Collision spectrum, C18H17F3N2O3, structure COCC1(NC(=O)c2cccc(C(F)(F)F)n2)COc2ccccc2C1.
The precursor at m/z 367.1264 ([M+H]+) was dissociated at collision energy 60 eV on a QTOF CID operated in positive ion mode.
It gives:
≤ 5 % | 173.032	174.017	71.050
5–30 % | 77.039	133.065	127.054	126.015	103.054	79.055	144.057	144.025	153.026
> 30 % | 131.050	146.021	115.055	145.065	117.070	91.055	105.070	107.050
Ion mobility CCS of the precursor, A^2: 175.6
